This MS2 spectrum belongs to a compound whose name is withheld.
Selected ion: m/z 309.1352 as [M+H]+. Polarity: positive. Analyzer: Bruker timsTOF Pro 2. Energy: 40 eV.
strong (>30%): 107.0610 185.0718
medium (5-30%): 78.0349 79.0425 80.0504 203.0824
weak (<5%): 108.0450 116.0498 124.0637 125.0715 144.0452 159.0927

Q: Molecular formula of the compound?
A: C17H16N4O2
Q: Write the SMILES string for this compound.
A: Cc1nn(-c2ccccc2)cc1C(=O)Nc1cnccc1CO
Q: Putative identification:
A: N-[4-(hydroxymethyl)pyridin-3-yl]-3-methyl-1-phenyl-1H-pyrazole-4-carboxamide
